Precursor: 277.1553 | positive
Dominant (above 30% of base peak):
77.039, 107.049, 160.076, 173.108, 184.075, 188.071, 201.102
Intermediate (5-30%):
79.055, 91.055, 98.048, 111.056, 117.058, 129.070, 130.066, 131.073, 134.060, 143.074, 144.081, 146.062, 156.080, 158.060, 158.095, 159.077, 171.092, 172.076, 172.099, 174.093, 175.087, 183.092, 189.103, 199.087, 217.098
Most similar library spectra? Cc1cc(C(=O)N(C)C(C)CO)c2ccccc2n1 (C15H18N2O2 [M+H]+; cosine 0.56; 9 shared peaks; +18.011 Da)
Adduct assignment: [M+H]+
Give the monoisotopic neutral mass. 276.1474
From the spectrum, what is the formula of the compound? C15H20N2O3
Molecule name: N-(2-hydroxy-5-methylphenyl)-1-(3-hydroxyazetidin-3-yl)cyclobutane-1-carboxamide
Top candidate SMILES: Cc1ccc(O)c(NC(=O)C2(C3(O)CNC3)CCC2)c1
Which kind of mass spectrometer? Bruker timsTOF Pro 2
Collision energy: 60 eV
Collision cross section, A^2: 166.3
